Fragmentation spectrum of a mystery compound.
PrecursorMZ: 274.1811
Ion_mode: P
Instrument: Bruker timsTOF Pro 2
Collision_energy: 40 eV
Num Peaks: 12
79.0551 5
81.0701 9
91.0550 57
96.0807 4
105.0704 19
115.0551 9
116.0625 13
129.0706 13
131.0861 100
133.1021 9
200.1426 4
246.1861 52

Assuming [M+H]+, what neutral mass results? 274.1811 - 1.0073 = 273.1738 Da.
At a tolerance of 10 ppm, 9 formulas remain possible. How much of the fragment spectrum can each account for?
C10H23N7S +0.9 ppm, 35%
C17H23NO2 +3.5 ppm, 99%
C10H20FN7O +9.1 ppm, 57%
C12H21F2N5 -9.8 ppm, 39%
Fragment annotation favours C17H23NO2, with a +3.5 ppm error and RDBE of 7.
Diagnostic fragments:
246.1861 C16H24NO+, loss of carbon monoxide (CO)
131.0861 C10H11+, loss of C7H13NO2
116.0625 C9H8+, loss of C8H16NO2
105.0704 C8H9+, loss of C9H15NO2
91.0550 C7H7+, loss of C10H17NO2
Observed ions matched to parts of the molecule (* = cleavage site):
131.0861 *C1(c2ccccc2C)CC1
116.0625 *c1ccccc1C1(*)CC1
91.0550 *c1ccccc1C
Compound: [(3S,4S)-4-methyl-1-[1-(2-methylphenyl)cyclopropanecarbonyl]pyrrolidin-3-yl]methanol. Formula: C17H23NO2. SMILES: Cc1ccccc1C1(C(=O)N2CC(C)C(CO)C2)CC1.
